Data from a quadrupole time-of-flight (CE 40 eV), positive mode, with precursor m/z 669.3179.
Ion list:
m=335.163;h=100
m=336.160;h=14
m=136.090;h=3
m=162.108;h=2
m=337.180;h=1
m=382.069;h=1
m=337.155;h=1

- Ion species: [2M+H]+
- Empirical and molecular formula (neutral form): C18H18N6O
- Peak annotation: 335.163 C18H19N6O+
- Rings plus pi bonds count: 13
- Structure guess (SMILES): O=C(c1cnc2ccccc2n1)N1CCCN(c2cccnn2)CC1
